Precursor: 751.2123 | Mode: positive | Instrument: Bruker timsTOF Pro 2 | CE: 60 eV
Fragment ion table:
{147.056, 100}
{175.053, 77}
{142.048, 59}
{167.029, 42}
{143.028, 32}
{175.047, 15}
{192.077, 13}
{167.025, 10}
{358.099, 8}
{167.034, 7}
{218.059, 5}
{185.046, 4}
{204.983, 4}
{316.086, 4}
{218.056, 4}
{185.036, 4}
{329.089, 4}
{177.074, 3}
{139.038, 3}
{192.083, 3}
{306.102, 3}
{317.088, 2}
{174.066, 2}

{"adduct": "[2M+H]+", "formula": "C18H15F2N3O4", "rdbe": "12", "smiles": "O=C(O)CC(NC(=O)Cn1c(=O)[nH]c2ccccc21)c1ccc(F)cc1F", "name": "3-(2,4-difluorophenyl)-3-[2-(2-oxo-2,3-dihydro-1H-1,3-benzodiazol-1-yl)acetamido]propanoic acid"}
